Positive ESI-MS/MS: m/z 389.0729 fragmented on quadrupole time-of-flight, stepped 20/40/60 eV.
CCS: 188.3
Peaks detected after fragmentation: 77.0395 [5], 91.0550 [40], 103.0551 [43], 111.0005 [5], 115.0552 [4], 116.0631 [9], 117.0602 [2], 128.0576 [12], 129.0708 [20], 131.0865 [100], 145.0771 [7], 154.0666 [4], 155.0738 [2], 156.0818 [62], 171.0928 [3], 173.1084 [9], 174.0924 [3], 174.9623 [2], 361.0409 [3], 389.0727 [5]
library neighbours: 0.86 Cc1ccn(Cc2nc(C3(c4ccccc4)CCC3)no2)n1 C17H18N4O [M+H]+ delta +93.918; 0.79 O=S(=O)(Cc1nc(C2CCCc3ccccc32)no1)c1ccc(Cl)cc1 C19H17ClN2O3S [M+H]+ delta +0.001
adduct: [M+H]+
formula: C19H17ClN2O3S
diagnostic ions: 77.0395 = phenyl
groups: sulfone, benzene ring, aryl chloride
smiles: O=S(=O)(Cc1nc(C2(c3ccccc3)CCC2)no1)c1ccc(Cl)cc1
